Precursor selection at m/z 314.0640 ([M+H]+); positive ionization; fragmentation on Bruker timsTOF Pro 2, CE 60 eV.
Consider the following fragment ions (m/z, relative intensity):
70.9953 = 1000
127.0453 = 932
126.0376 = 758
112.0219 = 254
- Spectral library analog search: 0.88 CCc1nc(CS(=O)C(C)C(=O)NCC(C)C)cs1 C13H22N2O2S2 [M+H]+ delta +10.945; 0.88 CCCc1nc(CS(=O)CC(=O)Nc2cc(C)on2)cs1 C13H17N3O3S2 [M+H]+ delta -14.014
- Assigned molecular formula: C12H15N3O3S2
- Proposed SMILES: CCc1nc(CS(=O)(=O)Cc2noc(C3CC3)n2)cs1
- Name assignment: 5-cyclopropyl-3-{[(2-ethyl-1,3-thiazol-4-yl)methanesulfonyl]methyl}-1,2,4-oxadiazole
